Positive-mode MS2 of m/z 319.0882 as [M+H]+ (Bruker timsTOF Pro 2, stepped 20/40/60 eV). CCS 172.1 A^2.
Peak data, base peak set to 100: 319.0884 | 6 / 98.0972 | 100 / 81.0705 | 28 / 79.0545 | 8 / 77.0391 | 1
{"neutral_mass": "318.0805", "precursor_ion": "C13H20ClN2O3S+", "fragments": "98.0972 C6H12N+, 81.0705 C6H9+, 79.0545 C6H7+", "formula": "C13H19ClN2O3S", "rdbe": "5", "groups": "methoxy, primary amine, sulfonamide, benzene ring, aryl chloride", "smiles": "COc1ccc(Cl)c(S(=O)(=O)NC2(CN)CCCC2)c1"}
